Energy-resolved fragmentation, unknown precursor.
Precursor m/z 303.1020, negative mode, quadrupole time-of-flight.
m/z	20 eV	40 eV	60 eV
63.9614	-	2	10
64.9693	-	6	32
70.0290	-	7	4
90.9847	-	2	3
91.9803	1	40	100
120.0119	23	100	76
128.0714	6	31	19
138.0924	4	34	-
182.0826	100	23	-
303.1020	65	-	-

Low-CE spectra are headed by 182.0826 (C9H12NO3-); high-CE spectra are headed by 91.9803 (CH2NO2S-).
adduct: [M-H]-
fragments: 182.0826 C9H12NO3-; 138.0924 C8H12NO-; 128.0714 C6H10NO2-; 120.0119 C3H6NO2S-; 91.9803 CH2NO2S-; 64.9693 HO2S-
formula: C12H20N2O5S
smiles: CC1(C(=O)O)CCN(C(=O)CCN2CCCS2(=O)=O)C1
name: 1-[3-(1,1-dioxo-1lambda6,2-thiazolidin-2-yl)propanoyl]-3-methylpyrrolidine-3-carboxylic acid
